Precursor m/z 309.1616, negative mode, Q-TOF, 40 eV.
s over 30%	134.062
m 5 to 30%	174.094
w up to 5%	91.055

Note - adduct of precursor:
[M-H]-
Which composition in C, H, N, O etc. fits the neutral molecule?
C19H22N2O2
Formula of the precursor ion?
C19H21N2O2-
Fragment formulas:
174.094 C11H12NO-; 134.062 C8H8NO-; 91.055 C7H7-
RDBE:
10
Anyone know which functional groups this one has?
amide, benzene ring
What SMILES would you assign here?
Cc1cccc(C(=O)NCC(C)NC(=O)c2cccc(C)c2)c1
Name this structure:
3-methyl-N-{1-methyl-2-[(3-methylbenzoyl)amino]ethyl}benzamide
